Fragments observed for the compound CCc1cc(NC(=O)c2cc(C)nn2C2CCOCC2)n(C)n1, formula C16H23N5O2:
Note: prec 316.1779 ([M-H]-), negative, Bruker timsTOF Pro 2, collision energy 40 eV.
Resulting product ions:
| m/z | rel. int. |
|---|---|
| 81.0459 | 999 |
| 232.1205 | 270 |
| 124.0769 | 239 |
| 316.1779 | 72 |
